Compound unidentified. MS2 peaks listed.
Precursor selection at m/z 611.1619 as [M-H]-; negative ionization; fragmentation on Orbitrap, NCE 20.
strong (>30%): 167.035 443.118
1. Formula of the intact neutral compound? C27H32O16
2. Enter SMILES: COc1cc(C(=O)OCC2(O)COC(OC3C(Oc4ccc(C(=O)O)cc4OC)OC(CO)C(O)C3O)C2O)ccc1O
